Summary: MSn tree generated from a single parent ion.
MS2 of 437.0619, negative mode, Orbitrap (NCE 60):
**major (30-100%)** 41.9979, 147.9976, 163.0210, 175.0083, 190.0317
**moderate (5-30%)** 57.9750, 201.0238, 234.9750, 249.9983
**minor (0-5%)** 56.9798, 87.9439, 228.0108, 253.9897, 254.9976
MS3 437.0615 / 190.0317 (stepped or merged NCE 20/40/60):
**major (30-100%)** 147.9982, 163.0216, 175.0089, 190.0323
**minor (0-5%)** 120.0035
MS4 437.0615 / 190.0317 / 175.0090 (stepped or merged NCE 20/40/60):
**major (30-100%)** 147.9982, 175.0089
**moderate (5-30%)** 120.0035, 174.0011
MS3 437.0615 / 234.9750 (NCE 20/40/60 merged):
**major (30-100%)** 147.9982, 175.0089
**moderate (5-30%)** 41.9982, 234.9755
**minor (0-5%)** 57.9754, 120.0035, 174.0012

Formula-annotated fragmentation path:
C22H17N2O4S2-, minus C12H9NO3S gives C10H8NOS-, minus CH3 gives C9H5NOS-
C22H17N2O4S2-, minus C12H12NO2 gives C10H5NO2S2-
Question: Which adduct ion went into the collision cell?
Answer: [M-H]-
Question: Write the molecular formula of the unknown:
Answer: C22H18N2O4S2
Question: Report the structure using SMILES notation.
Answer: COc1ccc(C2c3sc(=O)[nH]c3SC3C(=O)N(c4ccc(C)cc4)C(=O)C32)cc1
